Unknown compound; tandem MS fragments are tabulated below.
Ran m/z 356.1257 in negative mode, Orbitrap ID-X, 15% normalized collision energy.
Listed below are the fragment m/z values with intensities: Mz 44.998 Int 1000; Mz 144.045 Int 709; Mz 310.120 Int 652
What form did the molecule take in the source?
[M+HCOO]-
So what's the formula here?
C17H17N3O3
Structure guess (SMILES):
c1ccccc1-c1cc(CNC(=O)Cc2c(C)noc2C)no1
